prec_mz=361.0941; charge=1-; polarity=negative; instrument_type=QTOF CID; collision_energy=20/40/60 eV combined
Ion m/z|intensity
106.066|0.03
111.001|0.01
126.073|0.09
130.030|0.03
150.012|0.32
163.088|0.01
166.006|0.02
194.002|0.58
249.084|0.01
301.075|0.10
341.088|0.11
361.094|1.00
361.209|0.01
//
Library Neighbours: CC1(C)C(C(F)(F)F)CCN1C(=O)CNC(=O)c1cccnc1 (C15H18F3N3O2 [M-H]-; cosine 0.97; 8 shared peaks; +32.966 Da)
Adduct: [M-H]-
Candidate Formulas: C13H21F3O6S (+0.8 ppm), C16H18ClF3N2O2 (+1.3 ppm), C13H27ClO5S2 (+7.0 ppm), C15H26Cl2F2OS (-9.9 ppm), C16H24ClO5P (-10.0 ppm); 119 CHNOPSFCl formulas within 10 ppm
Formula: C16H18ClF3N2O2
Fragments: 341.088 C16H16ClF2N2O2-; 301.075 C16H14ClN2O2-; 194.002 C9H5ClNO2-; 150.012 C8H5ClN-; 126.073 C7H9FN-
Neutral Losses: FH (hydrogen fluoride) to 341.088
Smiles: CC1(C)C(C(F)(F)F)CCN1C(=O)CNC(=O)c1cccc(Cl)c1
